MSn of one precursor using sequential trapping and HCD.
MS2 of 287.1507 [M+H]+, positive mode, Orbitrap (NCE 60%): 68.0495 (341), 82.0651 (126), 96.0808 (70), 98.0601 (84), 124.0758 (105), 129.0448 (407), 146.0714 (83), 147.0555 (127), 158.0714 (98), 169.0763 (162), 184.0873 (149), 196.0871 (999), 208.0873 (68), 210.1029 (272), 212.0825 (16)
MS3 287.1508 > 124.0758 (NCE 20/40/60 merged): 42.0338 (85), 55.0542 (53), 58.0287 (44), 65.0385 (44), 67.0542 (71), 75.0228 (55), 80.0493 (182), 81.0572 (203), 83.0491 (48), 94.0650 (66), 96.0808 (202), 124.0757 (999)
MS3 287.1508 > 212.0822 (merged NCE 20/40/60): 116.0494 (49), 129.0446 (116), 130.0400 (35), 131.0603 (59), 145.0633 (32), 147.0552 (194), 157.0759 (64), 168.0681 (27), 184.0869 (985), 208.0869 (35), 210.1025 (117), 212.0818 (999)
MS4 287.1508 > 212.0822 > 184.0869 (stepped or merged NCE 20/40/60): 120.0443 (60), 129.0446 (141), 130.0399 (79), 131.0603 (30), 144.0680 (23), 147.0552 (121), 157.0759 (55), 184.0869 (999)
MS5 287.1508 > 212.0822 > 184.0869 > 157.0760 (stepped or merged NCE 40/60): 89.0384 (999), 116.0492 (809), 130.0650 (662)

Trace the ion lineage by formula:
C15H19N4O2+ -(C8H9N3O)-> C7H10NO+
C15H19N4O2+ -(C3H9NO)-> C12H10N3O+ -(CO)-> C11H10N3+ -(CHN)-> C10H9N2+
FORMULA: C15H18N4O2
SMILES: CNC(=O)CC1CN(c2ncc3ccccc3n2)CC1O
